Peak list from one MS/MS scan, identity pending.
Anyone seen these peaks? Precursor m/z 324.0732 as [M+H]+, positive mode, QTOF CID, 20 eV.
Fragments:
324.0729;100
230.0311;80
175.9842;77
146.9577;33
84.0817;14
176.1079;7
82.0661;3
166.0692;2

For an [M+H]+ ion, the uncharged species has mass 324.0732 - 1.0073 = 323.0659 Da.
Formula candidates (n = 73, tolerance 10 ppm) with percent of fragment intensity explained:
C12H18FNO4S2 -0.6 ppm, 100%
C13H17ClF2NO2P +1.8 ppm, 100%
C15H17NO3S2 +2.9 ppm, 100%
C10H18ClN5OS2 +5.6 ppm, 100%
Fragment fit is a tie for C15H17NO3S2 and C12H18FNO4S2. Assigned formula C15H17NO3S2 (+2.9 ppm, RDBE 8).
Key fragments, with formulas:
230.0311 C9H12NO2S2+, loss of C6H6O
176.1079 C11H14NO+, loss of C4H4O2S2
175.9842 C5H6NO2S2+, loss of C10H12O
146.9577 C4H3O2S2+, loss of C11H15NO
84.0817 C5H10N+, loss of C10H8O3S2; tetrahydropyridinium (piperidine type)
In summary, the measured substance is s1ccc(S(=O)(=O)N2CCC(Oc3ccccc3)CC2)c1, of composition C15H17NO3S2.
